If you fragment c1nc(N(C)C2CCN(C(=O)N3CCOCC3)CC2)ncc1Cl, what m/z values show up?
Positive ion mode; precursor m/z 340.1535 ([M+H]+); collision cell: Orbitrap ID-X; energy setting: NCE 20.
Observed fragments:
m=197.128 i=1000 "C10H17N2O2+"
m=253.085 i=512 "C11H14ClN4O+"
m=340.153 i=481 "C15H23ClN5O2+"
m=110.060 i=370 "C6H8NO+"
m=114.055 i=108 "C5H8NO2+"
m=143.081 i=70 "C6H11N2O2+"
m=133.076 i=30 "C8H9N2+"
